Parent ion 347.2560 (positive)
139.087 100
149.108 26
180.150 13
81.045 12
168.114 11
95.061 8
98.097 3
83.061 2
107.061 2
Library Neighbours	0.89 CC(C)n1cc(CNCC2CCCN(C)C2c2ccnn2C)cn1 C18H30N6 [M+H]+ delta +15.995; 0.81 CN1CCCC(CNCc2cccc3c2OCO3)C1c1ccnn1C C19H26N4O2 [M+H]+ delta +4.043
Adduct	[M+H]+
Formula	C18H30N6O
Smiles	COCCn1cc(CNCC2CCCN(C)C2c2ccnn2C)cn1
Instrument	Bruker timsTOF Pro 2
Collision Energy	40 eV
Ccs	177.7
